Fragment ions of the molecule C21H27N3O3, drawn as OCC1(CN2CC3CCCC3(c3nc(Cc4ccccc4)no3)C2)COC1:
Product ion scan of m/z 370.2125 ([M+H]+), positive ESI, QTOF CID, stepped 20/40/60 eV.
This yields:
(81.070, 4) <C6H9+>
(91.054, 42) <C7H7+>
(95.086, 2) <C7H11+>
(110.097, 3) <C7H12N+>
(122.097, 4) <C8H12N+>
(124.113, 19) <C8H14N+>
(130.086, 3) <C6H12NO2+>
(152.107, 4) <C9H14NO+>
(208.134, 10) <C12H18NO2+>
(210.149, 2) <C12H20NO2+>
(282.160, 6) <C17H20N3O+>
(370.214, 100) <C21H28N3O3+>
